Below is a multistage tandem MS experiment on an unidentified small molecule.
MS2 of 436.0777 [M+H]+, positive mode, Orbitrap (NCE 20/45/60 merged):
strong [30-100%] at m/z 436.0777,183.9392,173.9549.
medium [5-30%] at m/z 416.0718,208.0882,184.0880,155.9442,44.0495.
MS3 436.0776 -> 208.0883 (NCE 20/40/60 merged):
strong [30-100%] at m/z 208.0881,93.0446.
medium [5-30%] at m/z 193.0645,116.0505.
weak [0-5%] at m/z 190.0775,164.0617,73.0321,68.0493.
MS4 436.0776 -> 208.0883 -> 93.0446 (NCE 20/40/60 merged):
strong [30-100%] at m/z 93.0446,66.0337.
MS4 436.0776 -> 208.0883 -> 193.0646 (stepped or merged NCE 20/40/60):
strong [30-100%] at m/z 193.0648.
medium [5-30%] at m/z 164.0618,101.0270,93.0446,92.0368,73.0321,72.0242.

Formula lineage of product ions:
C18H20BrFN5O2+ -(C8H9BrN2O)-> C10H11FN3O+ -(C5H6FNO)-> C5H5N2+
C18H20BrFN5O2+ -(C8H9BrN2O)-> C10H11FN3O+ -(CH3)-> C9H8FN3O+
FORMULA: C18H19BrFN5O2
SMILES: CCc1nc(N2CC3CN(C(=O)c4cncc(Br)c4)CC3C2)[nH]c(=O)c1F
